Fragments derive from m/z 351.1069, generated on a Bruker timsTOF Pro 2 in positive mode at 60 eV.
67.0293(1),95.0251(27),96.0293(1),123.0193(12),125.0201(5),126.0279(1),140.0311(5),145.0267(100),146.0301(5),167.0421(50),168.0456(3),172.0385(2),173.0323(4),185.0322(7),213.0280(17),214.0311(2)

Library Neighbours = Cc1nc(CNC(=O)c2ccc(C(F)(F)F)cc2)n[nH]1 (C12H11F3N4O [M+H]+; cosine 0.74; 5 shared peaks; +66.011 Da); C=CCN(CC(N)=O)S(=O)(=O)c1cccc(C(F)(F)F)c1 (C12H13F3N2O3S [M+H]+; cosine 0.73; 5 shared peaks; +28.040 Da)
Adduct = [M+H]+
Formula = C16H13F3N4O2
Fragments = 213.0280 C9H4F3N2O+; 185.0322 C8H4F3N2+; 145.0267 C7H4F3+; 125.0201 C7H3F2+
Groups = benzene ring, trifluoromethyl
Smiles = CCCn1nc(-c2nc(-c3cccc(C(F)(F)F)c3)no2)ccc1=O
